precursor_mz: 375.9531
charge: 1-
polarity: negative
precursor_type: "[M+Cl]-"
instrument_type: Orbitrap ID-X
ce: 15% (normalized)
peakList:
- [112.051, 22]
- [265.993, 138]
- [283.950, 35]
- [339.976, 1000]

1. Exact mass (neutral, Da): 340.9834
2. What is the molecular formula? C12H12BrN3O2S
3. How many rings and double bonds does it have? 8
4. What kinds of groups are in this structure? amide; thioether; benzene ring; aryl bromide
5. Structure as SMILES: n1nc(CC)oc1SCC(=O)Nc1cccc(Br)c1
6. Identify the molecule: N-(3-bromophenyl)-2-[(5-ethyl-1,3,4-oxadiazol-2-yl)sulfanyl]acetamide
